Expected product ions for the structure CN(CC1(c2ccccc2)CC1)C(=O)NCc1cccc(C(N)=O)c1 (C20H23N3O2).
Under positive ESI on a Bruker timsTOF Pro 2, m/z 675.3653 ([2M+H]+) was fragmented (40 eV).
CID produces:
{"x": [338.1866,321.1604,208.1084,191.0819,162.1283,160.1125,134.0604,131.0863], "intensity": [74.6,47.8,39.7,37.3,100.0,7.4,7.2,9.4], "ion": ["C20H24N3O2+","C20H21N2O2+","C10H14N3O2+","C10H11N2O2+","C11H16N+","C11H14N+","C8H8NO+","C10H11+"]}
CCS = 253.1
